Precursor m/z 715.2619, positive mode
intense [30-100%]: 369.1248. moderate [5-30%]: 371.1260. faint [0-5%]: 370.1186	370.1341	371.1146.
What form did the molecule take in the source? [2M+Na]+. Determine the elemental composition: C18H22N2O3S. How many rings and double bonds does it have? 9. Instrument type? Bruker timsTOF Pro 2. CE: 40 eV. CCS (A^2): 251.3.
